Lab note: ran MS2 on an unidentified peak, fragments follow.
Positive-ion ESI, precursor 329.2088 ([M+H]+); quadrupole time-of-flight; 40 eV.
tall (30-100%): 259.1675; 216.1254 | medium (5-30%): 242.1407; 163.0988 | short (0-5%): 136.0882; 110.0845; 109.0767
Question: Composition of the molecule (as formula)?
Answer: C17H24N6O
Question: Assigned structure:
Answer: Cc1cc(C)n(-c2cncc(N3CCN(C(=O)C(C)C)CC3)n2)n1
